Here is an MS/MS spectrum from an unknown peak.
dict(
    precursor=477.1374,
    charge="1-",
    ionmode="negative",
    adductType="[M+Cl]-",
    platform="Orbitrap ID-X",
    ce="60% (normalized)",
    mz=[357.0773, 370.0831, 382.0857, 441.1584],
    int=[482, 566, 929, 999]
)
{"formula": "C25H23ClN6", "smiles": "CN1CCN(c2ccc3nc(-c4ccc5nc(-c6ccc(Cl)cc6)[nH]c5c4)[nH]c3c2)CC1", "name": "2'-(4-Chlorophenyl)-6-(4-methylpiperazin-1-yl)-1H,3'H-2,5'-bibenzimidazole"}
